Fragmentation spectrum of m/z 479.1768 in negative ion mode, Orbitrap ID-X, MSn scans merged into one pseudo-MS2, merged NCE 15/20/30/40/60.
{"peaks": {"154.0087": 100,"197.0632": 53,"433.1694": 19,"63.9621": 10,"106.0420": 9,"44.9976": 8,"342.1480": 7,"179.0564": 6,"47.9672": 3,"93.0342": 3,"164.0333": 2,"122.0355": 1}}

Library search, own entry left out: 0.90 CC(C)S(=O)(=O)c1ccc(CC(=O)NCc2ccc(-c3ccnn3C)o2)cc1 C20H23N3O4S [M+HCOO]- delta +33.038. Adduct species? [M+HCOO]-. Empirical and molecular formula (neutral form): C21H27FN4O3S. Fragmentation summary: 433.1694 C21H26FN4O3S-, 63.9621 O2S-, 47.9672 OS-. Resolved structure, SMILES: CC(C)S(=O)(=O)c1ccc(CC(=O)NCC2CCN(c3ncc(F)cn3)CC2)cc1.
